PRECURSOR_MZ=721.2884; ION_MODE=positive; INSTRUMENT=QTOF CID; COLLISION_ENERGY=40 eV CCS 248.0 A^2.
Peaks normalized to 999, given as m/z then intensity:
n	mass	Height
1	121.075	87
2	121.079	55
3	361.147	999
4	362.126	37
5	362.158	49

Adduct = [2M+H]+
Neutral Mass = 360.1398
Formula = C18H18F2N4O2
Smiles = O=C(NC1CCc2[nH]ncc2C1)C1CC(=O)N(c2ccc(F)cc2F)C1
